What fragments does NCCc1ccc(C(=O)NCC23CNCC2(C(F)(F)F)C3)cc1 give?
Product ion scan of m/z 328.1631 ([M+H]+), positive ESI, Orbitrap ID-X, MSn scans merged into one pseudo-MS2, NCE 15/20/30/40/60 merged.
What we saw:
65.038 = 19 [C5H5+] / 91.054 = 27 [C7H7+] / 94.065 = 8 [C6H8N+] / 105.070 = 3 [C8H9+]
109.065 = 13 / 119.049 = 100 [C8H7O+] / 148.075 = 60 [C9H10NO+] / 164.068 = 12 [C7H9F3N+]
165.102 = 2 [C9H13N2O+] / 310.152 = 4 [C16H19F3N3+] / 328.163 = 62 [C16H21F3N3O+]
